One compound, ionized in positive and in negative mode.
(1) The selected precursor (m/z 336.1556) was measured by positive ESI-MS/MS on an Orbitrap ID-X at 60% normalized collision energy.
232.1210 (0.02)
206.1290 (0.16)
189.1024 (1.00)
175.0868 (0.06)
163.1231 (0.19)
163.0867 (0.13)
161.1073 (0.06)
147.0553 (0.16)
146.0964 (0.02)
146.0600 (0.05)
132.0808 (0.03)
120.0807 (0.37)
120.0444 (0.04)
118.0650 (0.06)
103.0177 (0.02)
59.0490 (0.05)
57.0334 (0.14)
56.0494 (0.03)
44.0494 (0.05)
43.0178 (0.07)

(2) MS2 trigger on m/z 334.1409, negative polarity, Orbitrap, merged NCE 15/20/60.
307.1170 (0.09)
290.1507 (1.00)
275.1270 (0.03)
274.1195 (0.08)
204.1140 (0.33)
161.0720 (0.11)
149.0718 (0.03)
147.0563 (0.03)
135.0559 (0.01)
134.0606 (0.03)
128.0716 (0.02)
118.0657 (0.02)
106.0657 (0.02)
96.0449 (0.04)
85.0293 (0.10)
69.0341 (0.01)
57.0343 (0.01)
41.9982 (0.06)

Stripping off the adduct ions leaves 335.1483 from 336.1556 as [M+H]+, 335.1482 from 334.1409 as [M-H]-.
formula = C16H21N3O5
fragments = from the [M-H]- precursor, 307.1170 C14H17N3O5-; 290.1507 C15H20N3O3-; 204.1140 C11H14N3O-; 161.0720 C9H9N2O-; 85.0293 C4H5O2-
smiles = COC(C)(C(=O)O)C(=O)N1CCN(c2ccc(C(N)=O)cc2)CC1
